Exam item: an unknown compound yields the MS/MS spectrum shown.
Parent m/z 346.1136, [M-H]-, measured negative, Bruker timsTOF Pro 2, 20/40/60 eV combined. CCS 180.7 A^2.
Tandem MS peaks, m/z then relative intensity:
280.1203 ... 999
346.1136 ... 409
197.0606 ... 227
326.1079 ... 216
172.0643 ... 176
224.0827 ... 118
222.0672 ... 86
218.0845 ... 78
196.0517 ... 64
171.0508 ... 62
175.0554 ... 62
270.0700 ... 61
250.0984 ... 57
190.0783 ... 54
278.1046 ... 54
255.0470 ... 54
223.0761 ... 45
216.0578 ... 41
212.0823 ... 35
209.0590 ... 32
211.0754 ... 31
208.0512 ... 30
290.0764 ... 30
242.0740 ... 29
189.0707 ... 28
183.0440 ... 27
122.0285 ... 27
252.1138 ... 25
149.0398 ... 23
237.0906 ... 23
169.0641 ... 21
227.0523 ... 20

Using [M-H]-, the arithmetic 346.1136 + 1.0073 gives 347.1209 Da for M.
Within 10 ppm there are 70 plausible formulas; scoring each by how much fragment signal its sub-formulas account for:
C16H18FN5OS -2.1 ppm, 87%
C17H19FN3O2P +2.8 ppm, 83%
C8H20ClF2N9S -2.9 ppm, 85%
C8H17ClF3N9O +3.5 ppm, 83%
C16H15F2N5O2 +4.3 ppm, 84%
The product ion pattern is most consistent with C16H18FN5OS (mass error -2.1 ppm, RDBE 10).
Here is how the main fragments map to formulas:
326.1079 C16H16N5OS-, loss of hydrogen fluoride (FH)
280.1203 C15H14N5O-, loss of CH3FS
278.1046 C15H12N5O-, loss of CH5FS
218.0845 C10H9FN5-, loss of C6H8OS
171.0508 C8H10FNS-, loss of C8H7N4O
Output: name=N-[5-(5-cyclopropyl-1H-1,2,3,4-tetrazol-1-yl)-2-fluorophenyl]-1-(methylsulfanyl)cyclobutane-1-carboxamide; formula=C16H18FN5OS; smiles=c1(NC(=O)C2(SC)CCC2)cc(-n2nnnc2C2CC2)ccc1F
